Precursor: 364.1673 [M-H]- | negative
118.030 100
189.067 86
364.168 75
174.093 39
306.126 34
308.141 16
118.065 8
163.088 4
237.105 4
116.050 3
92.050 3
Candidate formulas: C14H28F4NO3P (+0.8 ppm), C21H23N3O3 (+1.7 ppm), C19H25F2N3S (+2.3 ppm), C13H28ClN7OS (-5.2 ppm), C21H26ClF2N (+6.6 ppm); 55 CHNOPSFCl formulas within 10 ppm
State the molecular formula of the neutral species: C21H23N3O3
Which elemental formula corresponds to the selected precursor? C21H22N3O3-
Fragment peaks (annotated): 189.067 C10H9N2O2-; 174.093 C11H12NO-; 118.030 C7H4NO-
Candidate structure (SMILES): CCNC(=O)c1cccc(NC(=O)c2ccc3c(c2)CCN3C(=O)CC)c1
MS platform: Bruker timsTOF Pro 2
Energy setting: 40 eV
Collision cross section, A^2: 204.0
